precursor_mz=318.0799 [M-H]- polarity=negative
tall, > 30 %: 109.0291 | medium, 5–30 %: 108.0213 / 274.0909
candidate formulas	C11H24Cl2NO3P (+0.3 ppm), C11H15ClF5N3 (-0.9 ppm), C16H17NO4S (-2.0 ppm); 31 CHNOPSFCl formulas within 5 ppm
formula	C16H17NO4S
fragments	274.0909 C15H16NO2S-; 109.0291 C6H5O2-; 108.0213 C6H4O2-
smiles	CN(CC1COc2ccccc2O1)C(C(=O)O)c1ccsc1
instrument	Orbitrap ID-X
collision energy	20% (normalized)
